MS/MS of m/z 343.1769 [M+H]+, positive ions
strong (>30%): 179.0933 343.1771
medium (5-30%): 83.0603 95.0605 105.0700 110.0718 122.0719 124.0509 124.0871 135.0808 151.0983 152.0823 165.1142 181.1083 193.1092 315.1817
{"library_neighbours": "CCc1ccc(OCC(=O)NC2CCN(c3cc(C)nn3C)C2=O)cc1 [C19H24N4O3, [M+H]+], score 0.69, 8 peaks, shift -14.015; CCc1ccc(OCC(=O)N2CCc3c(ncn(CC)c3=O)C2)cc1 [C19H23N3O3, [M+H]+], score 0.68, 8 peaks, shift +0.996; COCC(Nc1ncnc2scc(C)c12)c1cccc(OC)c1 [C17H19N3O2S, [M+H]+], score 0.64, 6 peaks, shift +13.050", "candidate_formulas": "C17H30Cl2F2 (+1.1 ppm), C11H28ClN6O2P (-1.1 ppm), C18H22N4O3 (+1.3 ppm), C17H26O7 (+5.2 ppm), C10H27ClN8OS (-6.1 ppm); 49 CHNOPSFCl formulas within 10 ppm", "formula": "C18H22N4O3", "smiles": "Cc1ccc(C)c(OCC(=O)N2CCN(c3cnn(C)c3)C(=O)C2)c1", "instrument": "Bruker timsTOF Pro 2", "collision_energy": "20/40/60 eV combined", "ccs": "176.0"}
